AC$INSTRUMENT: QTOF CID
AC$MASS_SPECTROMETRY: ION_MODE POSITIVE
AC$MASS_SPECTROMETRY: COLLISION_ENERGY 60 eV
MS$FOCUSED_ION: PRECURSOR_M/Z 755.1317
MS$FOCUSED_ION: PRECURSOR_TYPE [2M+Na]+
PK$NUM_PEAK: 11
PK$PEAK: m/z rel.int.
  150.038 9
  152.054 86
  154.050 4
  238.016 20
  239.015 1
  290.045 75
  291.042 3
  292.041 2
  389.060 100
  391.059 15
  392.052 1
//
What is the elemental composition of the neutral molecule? C16H18N2O4S2
Structural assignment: Cc1cnc(C(NS(=O)(=O)c2cccc3c2OCCO3)C2CC2)s1
